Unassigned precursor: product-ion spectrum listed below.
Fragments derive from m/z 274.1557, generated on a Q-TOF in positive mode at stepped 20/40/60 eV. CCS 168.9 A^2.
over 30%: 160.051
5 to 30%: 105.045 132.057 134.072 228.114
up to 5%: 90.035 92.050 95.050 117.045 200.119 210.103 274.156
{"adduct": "[M+H]+", "formula": "C15H19N3O2", "smiles": "CCOC1(C(=O)Nc2nc3ccccc3[nH]2)CCCC1", "name": "N-(1H-1,3-benzodiazol-2-yl)-1-ethoxycyclopentane-1-carboxamide"}
